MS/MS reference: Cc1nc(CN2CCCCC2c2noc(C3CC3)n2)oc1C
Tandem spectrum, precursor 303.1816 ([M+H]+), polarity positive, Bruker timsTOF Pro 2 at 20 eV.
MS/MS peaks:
84.0809: 99 (C5H10N+) / 110.0603: 156 (C6H8NO+) / 193.1344: 1000 (C11H17N2O+) / 206.1293: 95 (C11H16N3O+) / 303.1813: 24 (C16H23N4O2+)
Ion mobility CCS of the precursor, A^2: 173.4
